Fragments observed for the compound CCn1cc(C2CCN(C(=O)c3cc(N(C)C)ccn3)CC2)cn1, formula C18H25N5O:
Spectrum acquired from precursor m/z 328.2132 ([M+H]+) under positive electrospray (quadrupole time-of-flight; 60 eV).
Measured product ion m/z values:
79.0421|24 = C5H5N+
80.0497|13 = C5H6N+
81.0576|13 = C5H7N+
92.0499|12 = C6H6N+
93.0577|16 = C6H7N+
94.0655|22 = C6H8N+
106.0531|45 = C6H6N2+
121.0765|100 = C7H9N2+
